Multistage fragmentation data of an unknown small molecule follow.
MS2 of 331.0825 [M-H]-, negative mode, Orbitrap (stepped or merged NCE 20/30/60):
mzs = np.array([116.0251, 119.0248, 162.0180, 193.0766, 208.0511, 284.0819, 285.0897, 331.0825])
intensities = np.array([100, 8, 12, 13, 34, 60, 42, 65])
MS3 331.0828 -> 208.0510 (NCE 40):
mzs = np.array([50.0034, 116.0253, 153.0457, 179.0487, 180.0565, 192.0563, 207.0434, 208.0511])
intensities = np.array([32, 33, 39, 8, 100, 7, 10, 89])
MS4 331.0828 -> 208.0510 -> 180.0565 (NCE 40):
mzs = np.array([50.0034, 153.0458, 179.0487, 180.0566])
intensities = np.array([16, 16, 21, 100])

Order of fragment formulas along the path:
C18H11N4O3- -(C6H5NO2)-> C12H6N3O- -(CO)-> C11H6N3-
{"formula": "C18H12N4O3", "smiles": "O=[N+]([O-])c1ccc(Nc2ccccc2-c2ccccc2)c2nonc12", "name": "10074-G5"}
